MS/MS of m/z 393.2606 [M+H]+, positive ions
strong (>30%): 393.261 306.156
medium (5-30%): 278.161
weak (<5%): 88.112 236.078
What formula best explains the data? C19H32N6O3
Can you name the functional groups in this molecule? amide; imidazole; pyrimidine
Give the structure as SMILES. CC(C)CCNC(=O)Cn1c(NCCC(C)C)nc2c1c(=O)n(C)c(=O)n2C
Which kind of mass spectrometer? Orbitrap ID-X
Collision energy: NCE 20
